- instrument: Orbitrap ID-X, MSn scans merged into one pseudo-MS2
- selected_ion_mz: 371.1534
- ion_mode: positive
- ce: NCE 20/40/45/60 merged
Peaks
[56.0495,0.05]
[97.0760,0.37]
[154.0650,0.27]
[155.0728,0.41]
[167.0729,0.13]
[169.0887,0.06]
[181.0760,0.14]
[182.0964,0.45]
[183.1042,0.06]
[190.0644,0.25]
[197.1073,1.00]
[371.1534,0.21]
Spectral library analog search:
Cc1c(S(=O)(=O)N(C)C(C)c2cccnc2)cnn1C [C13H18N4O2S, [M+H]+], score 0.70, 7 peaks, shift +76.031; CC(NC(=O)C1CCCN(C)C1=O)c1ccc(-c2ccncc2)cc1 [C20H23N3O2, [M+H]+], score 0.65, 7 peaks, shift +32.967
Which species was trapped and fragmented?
[M+H]+
Which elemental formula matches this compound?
C19H22N4O2S
Label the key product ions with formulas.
197.1073 C13H13N2+, 182.0964 C13H12N+, 155.0728 C11H9N+, 154.0650 C11H8N+, 97.0760 C5H9N2+
Identify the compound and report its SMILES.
Cc1cnn(C)c1S(=O)(=O)N(C)C(C)c1cccc(-c2ccncc2)c1
